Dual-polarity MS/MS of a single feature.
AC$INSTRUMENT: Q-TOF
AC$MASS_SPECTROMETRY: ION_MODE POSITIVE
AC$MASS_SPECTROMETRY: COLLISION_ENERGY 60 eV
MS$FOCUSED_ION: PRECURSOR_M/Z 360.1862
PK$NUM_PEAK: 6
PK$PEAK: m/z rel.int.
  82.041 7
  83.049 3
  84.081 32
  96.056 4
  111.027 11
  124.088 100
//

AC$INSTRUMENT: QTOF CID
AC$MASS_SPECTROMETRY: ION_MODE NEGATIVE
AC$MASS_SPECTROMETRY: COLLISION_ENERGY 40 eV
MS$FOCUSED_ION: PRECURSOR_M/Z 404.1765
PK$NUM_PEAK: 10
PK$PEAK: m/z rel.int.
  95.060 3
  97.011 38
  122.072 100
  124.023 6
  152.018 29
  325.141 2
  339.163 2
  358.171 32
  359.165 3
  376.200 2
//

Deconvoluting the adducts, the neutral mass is 359.1789 from 360.1862 as [M+H]+, 359.1783 from 404.1765 as [M+HCOO]-.
- Write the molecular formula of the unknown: C18H25N5OS
- Major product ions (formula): from the [M+H]+ precursor, 124.088 C6H10N3+, 111.027 C6H7S+, 96.056 C4H6N3+, 84.081 C5H10N+, 82.041 C3H4N3+
- Canonical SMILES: Cc1csc(CNC(=O)N2CCCCC2c2nnc3n2CCCC3)c1
